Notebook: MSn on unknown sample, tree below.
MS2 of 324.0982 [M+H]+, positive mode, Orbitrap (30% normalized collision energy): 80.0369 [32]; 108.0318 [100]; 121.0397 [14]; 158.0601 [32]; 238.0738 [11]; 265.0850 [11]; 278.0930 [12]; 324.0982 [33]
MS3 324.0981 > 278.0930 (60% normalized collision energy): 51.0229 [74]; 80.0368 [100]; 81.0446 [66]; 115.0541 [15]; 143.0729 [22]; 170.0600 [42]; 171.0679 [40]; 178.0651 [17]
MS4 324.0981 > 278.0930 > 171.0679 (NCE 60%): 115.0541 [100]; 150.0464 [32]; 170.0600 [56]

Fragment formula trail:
C17H14N3O4+ -(CH2O2)-> C16H12N3O2+ -(C5H3N2O)-> C11H9NO+
What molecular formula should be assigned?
C17H13N3O4
Annotation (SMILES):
O=C(O)COc1ccc(NC(=O)c2ccnnc2)c2ccccc12
